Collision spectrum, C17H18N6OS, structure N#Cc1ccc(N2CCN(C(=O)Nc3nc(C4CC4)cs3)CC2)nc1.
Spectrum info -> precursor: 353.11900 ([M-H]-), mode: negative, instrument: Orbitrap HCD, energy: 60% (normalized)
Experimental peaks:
mz=50.00317 I=3 | mz=91.02973 I=12 | mz=103.02953 I=3 | mz=105.04526 I=6 | mz=118.04068 I=100 | mz=131.04858 I=6 | mz=132.05631 I=7 | mz=139.03307 I=3 | mz=158.07246 I=3 | mz=163.03926 I=2 | mz=187.09843 I=24
